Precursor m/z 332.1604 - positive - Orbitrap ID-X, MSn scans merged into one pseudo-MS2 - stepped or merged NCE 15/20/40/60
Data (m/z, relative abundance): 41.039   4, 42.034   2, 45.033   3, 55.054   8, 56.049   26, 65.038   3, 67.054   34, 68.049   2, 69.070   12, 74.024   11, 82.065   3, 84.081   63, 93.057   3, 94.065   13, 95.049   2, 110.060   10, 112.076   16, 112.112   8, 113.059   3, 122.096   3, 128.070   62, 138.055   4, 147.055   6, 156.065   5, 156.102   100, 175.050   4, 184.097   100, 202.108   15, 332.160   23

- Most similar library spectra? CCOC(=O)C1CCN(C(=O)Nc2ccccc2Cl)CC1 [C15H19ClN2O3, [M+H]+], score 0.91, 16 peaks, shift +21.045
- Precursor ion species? [M+H]+
- What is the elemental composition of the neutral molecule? C17H21N3O4
- For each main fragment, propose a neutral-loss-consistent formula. 156.102 C8H14NO2+, 128.070 C6H10NO2+, 84.081 C5H10N+, 67.054 C5H7+, 56.049 C3H6N+
- 2D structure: c1cc(OC)ccc1-c1noc(N2CCC(C(=O)OCC)CC2)n1
